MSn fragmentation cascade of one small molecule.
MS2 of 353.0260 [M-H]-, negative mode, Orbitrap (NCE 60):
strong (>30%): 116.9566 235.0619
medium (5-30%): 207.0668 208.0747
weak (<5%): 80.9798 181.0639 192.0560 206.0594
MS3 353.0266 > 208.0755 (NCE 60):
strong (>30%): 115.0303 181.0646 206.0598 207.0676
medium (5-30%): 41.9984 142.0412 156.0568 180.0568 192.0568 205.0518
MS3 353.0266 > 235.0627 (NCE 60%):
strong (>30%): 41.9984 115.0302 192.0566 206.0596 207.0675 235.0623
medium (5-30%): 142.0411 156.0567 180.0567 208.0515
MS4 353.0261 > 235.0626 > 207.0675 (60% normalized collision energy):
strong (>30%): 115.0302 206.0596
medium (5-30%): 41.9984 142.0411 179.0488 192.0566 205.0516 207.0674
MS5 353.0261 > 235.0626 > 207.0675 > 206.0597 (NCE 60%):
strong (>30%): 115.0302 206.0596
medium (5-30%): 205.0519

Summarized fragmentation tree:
C17H10ClN4OS- -(C5H2ClOS)-> C12H8N4-
C17H10ClN4OS- -(C4H3ClS)-> C13H7N4O- -(CO)-> C12H7N4- -(H)-> C12H6N4-
FORMULA	C17H11ClN4OS
SMILES	c1(NC(=O)c2cc(Cl)cs2)ccc(-c2nc3ccncc3[nH]2)cc1
